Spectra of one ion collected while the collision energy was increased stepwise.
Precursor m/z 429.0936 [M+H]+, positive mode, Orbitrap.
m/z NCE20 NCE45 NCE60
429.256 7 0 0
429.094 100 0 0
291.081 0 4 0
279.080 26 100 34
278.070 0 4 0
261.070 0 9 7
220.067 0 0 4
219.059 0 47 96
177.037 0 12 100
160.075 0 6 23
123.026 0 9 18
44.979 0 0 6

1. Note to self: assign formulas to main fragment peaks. 279.080 C13H15N2O3S+; 219.059 C11H11N2OS+; 123.026 C7H7S+
2. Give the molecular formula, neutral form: C21H20N2O4S2
3. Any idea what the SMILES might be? COc1ccc(-c2nc(NC(=O)CSc3ccccc3)sc2CCC(=O)O)cc1
